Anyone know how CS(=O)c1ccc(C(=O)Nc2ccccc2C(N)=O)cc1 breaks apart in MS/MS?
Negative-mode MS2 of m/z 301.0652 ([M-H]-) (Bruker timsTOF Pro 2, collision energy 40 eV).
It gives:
- TALL (> 30 %): 123.999 [C6H4OS-]	220.064 [C14H8N2O-]	268.032 [C14H8N2O2S-]
- MEDIUM (5–30 %): 161.035 [C8H5N2O2-]	236.060	243.036 [C13H9NO2S-]	286.042 [C14H10N2O3S-]
- SHORT (≤ 5 %): 167.003	210.057	214.033 [C12H8NOS-]	242.027 [C13H8NO2S-]
